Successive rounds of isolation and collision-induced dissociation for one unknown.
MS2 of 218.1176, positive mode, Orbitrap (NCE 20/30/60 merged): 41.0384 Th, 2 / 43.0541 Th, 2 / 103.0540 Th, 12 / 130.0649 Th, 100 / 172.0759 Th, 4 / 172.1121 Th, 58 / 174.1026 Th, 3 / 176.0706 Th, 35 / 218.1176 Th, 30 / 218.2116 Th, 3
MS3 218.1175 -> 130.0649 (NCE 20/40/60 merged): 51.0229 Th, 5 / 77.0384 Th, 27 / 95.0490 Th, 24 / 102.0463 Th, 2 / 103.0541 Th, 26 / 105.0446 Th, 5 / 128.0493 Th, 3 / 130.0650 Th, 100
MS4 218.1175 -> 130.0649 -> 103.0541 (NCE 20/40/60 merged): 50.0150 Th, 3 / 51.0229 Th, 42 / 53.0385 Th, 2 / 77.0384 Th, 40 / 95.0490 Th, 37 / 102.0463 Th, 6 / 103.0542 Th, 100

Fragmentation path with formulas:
C13H16NO2+ -(C4H8O2)-> C9H8N+ -(CHN)-> C8H7+
1. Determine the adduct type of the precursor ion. [M+H]+
2. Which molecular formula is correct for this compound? C13H15NO2
3. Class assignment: Organoheterocyclic compounds / Indoles and derivatives
4. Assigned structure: CC(C)n1cc(CC(=O)O)c2ccccc21
